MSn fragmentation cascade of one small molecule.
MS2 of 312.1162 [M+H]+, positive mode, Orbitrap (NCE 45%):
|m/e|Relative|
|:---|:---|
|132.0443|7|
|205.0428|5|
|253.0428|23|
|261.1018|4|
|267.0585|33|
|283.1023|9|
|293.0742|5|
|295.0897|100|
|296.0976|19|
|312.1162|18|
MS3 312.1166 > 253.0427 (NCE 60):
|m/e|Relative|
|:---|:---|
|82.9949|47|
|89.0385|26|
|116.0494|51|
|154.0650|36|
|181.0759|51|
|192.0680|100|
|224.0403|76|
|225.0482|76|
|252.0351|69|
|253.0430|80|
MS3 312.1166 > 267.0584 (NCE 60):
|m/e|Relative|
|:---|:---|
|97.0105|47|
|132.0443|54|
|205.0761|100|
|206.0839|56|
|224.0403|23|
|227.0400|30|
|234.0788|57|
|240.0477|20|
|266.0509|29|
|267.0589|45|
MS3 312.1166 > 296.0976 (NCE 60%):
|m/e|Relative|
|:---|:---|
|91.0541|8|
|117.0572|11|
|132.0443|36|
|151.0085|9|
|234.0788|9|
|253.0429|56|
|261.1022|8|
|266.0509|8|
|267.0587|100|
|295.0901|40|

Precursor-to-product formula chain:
C17H18N3OS+ -(C3H9N)-> C14H9N2OS+
C17H18N3OS+ -(C2H7N)-> C15H11N2OS+
C17H18N3OS+ -(H2N)-> C17H16N2OS+
formula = C17H17N3OS
smiles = Nn1c(Cc2ccccc2)nc2sc3c(c2c1=O)CCCC3
